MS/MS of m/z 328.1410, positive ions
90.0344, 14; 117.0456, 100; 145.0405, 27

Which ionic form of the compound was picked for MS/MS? [M+H]+. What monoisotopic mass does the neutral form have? 327.1331. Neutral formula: C16H17N5O3. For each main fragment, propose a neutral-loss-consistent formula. 145.0405 C8H5N2O+; 117.0456 C7H5N2+. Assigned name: (2R,3S)-2-methyl-3-(3-methyl-1,2,4-oxadiazol-5-yl)-4-{1H-pyrrolo[3,2-c]pyridine-2-carbonyl}morpholine. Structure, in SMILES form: Cc1noc(C2C(C)OCCN2C(=O)c2cc3cnccc3[nH]2)n1. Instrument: Bruker timsTOF Pro 2. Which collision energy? 60 eV. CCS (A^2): 181.1.
